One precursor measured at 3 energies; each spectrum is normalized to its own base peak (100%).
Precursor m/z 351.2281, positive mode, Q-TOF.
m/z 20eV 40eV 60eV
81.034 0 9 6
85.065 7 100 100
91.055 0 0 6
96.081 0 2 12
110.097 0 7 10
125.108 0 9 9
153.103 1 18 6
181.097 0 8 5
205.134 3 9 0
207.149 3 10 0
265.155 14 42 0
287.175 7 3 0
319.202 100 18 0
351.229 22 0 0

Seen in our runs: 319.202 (C18H27N2O3+) tops the low-energy scan, 85.065 (C5H9O+) tops the high-energy scan.
1. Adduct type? [M+H]+
2. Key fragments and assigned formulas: 319.202 C18H27N2O3+, 265.155 C14H21N2O3+, 207.149 C12H19N2O+, 153.103 C8H13N2O+, 110.097 C7H12N+, 96.081 C6H10N+, 85.065 C5H9O+
3. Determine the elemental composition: C19H30N2O4
4. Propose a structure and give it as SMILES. COC(C(=O)N1CC2CCCN(C(=O)C(OC)C3CC3)C2C1)C1CC1
